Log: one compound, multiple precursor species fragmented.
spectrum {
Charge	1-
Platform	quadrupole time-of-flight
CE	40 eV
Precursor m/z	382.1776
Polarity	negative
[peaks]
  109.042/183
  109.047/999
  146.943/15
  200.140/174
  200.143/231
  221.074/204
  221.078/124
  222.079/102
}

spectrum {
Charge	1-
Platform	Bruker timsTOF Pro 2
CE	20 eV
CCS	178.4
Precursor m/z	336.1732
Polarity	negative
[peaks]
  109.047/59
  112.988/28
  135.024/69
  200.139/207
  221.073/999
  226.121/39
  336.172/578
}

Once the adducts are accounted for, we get 337.1794 from 382.1776 as [M+HCOO]-, 337.1805 from 336.1732 as [M-H]-.
1. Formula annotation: C17H24FN3O3
2. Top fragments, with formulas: from the [M+HCOO]- precursor, 221.074 C11H10FN2O2-, 200.140 C9H18N3O2-, 109.047 C7H6F-
3. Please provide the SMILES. COC1CCCN(C(=O)NCCNC(=O)Cc2ccc(F)cc2)C1
